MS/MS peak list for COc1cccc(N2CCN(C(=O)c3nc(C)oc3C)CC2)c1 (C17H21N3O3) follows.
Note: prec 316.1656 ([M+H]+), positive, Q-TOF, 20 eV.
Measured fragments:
[
316.1661[100] (C17H22N3O3+),
298.1561[3] (C17H20N3O2+),
273.1245[24] (C15H17N2O3+),
193.0979[8] (C10H13N2O2+),
191.1188[3] (C11H15N2O+),
176.1075[5] (C11H14NO+),
167.0820[44] (C8H11N2O2+),
124.0400[18] (C6H6NO2+)
]
Ion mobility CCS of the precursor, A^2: 180.4
